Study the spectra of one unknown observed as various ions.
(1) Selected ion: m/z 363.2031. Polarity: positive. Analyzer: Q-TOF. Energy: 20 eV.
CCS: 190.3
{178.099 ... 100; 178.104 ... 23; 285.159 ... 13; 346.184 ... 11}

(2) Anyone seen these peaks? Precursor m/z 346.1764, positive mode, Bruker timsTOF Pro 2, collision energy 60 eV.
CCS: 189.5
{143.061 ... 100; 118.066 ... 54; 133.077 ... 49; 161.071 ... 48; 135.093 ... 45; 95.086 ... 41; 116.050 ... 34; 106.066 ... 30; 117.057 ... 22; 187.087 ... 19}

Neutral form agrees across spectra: 345.1693 from 363.2031 as [M+NH4]+; 345.1691 from 346.1764 as [M+H]+.
Question: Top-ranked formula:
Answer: C18H23N3O4
Question: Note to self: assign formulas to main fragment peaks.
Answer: from the [M+NH4]+ precursor, 285.159 C17H21N2O2+, 178.099 C9H12N3O+
Question: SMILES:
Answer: NC(=O)N1CCc2ccc(NC(=O)C3(C(=O)O)CCCCCC3)cc21
